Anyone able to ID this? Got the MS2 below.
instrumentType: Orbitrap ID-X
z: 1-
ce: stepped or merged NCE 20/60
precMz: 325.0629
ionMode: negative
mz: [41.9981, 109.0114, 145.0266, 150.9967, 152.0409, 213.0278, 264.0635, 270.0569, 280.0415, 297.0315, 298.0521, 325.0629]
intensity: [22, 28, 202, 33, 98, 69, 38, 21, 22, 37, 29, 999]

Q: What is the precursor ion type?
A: [M-H]-
Q: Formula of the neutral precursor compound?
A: C15H13F3N2OS
Q: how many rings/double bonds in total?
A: 9
Q: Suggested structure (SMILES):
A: c1(C(=O)Nc2nc3c(s2)CCCC3)cccc(C(F)(F)F)c1
